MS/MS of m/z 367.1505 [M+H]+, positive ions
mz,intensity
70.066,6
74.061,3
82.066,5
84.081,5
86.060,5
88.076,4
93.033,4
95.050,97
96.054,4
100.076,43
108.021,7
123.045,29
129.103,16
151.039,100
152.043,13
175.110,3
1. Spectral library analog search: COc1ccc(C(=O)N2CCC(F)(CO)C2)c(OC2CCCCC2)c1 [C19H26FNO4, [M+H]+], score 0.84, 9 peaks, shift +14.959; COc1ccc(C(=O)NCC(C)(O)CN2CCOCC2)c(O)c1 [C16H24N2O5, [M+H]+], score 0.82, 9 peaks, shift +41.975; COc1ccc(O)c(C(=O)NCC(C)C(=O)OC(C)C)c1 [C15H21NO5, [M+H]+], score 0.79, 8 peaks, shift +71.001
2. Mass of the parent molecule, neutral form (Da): 366.1427
3. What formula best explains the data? C17H22N2O7
4. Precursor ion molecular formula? C17H23N2O7+
5. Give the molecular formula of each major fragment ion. 151.039 C8H7O3+, 129.103 C6H13N2O+, 123.045 C7H7O2+, 100.076 C5H10NO+, 95.050 C6H7O+
6. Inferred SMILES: COc1ccc(O)c(C(=O)N2CCOC(CN(CC(=O)O)C(C)=O)C2)c1
7. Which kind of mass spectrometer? Bruker timsTOF Pro 2
8. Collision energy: 60 eV
9. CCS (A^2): 183.0
